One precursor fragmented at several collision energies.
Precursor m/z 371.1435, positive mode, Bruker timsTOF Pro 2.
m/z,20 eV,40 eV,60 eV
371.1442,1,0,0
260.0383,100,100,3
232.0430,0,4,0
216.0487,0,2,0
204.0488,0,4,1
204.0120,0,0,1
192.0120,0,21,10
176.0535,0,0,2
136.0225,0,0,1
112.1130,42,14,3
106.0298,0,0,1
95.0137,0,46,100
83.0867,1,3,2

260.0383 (C13H10NO3S+) is most intense at low collision energy but is overtaken by 95.0137 (C5H3O2+) at high collision energy.
{"adduct": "[M+H]+", "fragments": "260.0383 C13H10NO3S+, 192.0120 C9H6NO2S+, 112.1130 C7H14N+, 95.0137 C5H3O2+", "formula": "C20H22N2O3S", "smiles": "CC1=CC(C)CN(C(=O)c2c(NC(=O)c3ccco3)sc3c2CCC3)C1"}
